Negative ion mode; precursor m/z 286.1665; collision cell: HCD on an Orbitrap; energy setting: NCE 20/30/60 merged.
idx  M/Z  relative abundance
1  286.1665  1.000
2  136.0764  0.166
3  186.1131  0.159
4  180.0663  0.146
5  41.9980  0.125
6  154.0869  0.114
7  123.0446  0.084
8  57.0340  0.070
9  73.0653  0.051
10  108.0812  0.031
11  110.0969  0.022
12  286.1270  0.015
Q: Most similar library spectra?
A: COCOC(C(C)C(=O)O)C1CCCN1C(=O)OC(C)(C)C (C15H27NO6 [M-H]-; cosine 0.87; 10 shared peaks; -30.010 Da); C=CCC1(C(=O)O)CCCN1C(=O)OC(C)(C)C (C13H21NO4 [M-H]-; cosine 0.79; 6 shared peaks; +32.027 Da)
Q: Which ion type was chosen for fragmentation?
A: [M-H]-
Q: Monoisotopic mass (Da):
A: 287.1733
Q: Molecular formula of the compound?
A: C14H25NO5
Q: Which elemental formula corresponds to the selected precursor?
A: C14H24NO5-
Q: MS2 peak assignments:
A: 186.1131 C9H16NO3-; 180.0663 C9H10NO3-; 154.0869 C8H12NO2-; 136.0764 C8H10NO-; 41.9980 CNO-
Q: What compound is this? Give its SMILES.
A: COC(C(C)C(=O)O)C1CCCN1C(=O)OC(C)(C)C
